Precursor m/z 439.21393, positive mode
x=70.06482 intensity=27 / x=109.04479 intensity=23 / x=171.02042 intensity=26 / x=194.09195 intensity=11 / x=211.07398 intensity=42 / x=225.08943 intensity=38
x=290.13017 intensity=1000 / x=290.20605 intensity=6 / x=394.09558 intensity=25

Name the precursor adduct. [M+H]+
Possible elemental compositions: C24H27FN4O3 (-0.1 ppm), C17H35N4O5PS (+0.2 ppm), C18H32ClF5N2O2 (-1.4 ppm), C18H28FN8O2P (+2.2 ppm); 72 CHNOPSFCl formulas within 5 ppm
Anyone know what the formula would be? C24H27FN4O3
Precursor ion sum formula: C24H28FN4O3+
Which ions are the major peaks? 290.13017 C15H17FN3O2+
Which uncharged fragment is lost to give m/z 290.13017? C9H11NO
Key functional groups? amide, imide, tertiary amine, urea, benzene ring, piperidine, aryl fluoride
Suggested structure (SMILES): O=C(CN1CCC2(CC1)NC(=O)N(Cc1ccc(F)cc1)C2=O)NCCc1ccccc1
Which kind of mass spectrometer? Orbitrap ID-X
CE: 45% (normalized)
